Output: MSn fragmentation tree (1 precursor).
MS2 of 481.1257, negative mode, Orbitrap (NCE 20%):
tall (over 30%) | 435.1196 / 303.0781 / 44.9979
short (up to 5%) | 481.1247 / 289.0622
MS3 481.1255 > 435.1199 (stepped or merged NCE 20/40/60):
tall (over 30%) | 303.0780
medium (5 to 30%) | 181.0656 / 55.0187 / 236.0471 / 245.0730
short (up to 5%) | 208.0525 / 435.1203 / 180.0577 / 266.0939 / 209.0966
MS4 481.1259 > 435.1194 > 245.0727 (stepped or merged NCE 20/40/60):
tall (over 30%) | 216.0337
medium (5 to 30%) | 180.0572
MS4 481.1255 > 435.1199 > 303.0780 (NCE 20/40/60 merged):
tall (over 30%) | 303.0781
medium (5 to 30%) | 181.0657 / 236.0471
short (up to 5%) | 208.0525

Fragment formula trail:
C23H26ClO9- -(CH2O2)-> C22H24ClO7- -(C7H10O6)-> C15H14ClO-
C23H26ClO9- -(CH2O2)-> C22H24ClO7- -(C5H8O4)-> C17H16ClO3-
1. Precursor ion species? [M+HCOO]-
2. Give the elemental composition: C22H25ClO7
3. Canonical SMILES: CCOc1ccc(Cc2cc(C34OCC(CO)(O3)C(O)C(O)C4O)ccc2Cl)cc1
4. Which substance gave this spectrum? Ertugliflozin
